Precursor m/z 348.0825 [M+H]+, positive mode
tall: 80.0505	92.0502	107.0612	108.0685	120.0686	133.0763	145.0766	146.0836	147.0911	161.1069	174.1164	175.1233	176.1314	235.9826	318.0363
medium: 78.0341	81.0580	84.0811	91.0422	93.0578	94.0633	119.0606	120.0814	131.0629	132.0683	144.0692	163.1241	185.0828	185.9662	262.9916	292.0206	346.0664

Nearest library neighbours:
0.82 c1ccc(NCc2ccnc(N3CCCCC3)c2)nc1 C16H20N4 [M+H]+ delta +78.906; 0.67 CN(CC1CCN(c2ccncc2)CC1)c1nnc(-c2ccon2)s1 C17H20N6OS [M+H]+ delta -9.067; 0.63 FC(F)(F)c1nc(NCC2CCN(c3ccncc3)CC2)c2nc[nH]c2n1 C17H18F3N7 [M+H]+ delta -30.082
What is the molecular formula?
C15H18BrN5
Major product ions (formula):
176.1314 C11H16N2+, 175.1233 C11H15N2+, 146.0836 C9H10N2+, 145.0766 C9H9N2+, 133.0763 C8H9N2+, 120.0686 C7H8N2+, 108.0685 C6H8N2+, 107.0612 C6H7N2+
Can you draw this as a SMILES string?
Brc1cnc(NCc2ccnc(N3CCCCC3)c2)nc1
Instrument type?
Bruker timsTOF Pro 2
Energy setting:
60 eV
Collision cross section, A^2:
177.4
